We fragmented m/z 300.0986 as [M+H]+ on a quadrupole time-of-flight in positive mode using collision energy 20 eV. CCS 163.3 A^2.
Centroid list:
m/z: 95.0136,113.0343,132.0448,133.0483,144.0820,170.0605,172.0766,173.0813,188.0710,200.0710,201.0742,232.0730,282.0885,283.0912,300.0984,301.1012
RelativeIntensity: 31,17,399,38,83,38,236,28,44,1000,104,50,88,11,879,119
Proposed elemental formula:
C15H13N3O4
Any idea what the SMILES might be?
O=C(Nc1cccc(CN2C(=O)CNC2=O)c1)c1ccco1
